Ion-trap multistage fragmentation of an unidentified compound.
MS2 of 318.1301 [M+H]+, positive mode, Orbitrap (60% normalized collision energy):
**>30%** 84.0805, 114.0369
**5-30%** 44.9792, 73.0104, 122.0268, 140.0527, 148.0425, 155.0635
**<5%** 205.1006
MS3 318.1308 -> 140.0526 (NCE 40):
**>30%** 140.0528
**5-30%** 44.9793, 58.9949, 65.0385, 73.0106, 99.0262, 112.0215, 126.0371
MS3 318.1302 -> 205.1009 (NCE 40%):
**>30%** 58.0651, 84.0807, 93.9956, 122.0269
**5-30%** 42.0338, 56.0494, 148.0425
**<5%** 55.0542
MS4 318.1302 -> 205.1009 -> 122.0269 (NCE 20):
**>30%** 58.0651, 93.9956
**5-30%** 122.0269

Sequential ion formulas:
C13H24N3O2S2+ -(C6H14N2O2S)-> C7H10NS+
C13H24N3O2S2+ -(C5H7NS)-> C8H17N2O2S+ -(C5H9N)-> C3H8NO2S+
Q: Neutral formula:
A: C13H23N3O2S2
Q: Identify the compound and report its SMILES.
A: N(C)(C(C)c1sc(C)nc1C)S(=O)(=O)N1CCCCC1
